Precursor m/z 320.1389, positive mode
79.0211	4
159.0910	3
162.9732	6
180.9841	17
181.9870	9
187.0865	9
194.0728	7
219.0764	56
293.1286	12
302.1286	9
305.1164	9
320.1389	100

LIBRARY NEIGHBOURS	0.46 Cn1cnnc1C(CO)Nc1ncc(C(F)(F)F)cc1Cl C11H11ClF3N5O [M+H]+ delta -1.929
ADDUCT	[M+H-H2O]+
FORMULA	C19H19N3O3
SMILES	COc1cccc(-c2cc(C(=O)Nc3cc(CO)ccc3C)[nH]n2)c1
INSTRUMENT	Orbitrap ID-X
COLLISION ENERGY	NCE 20
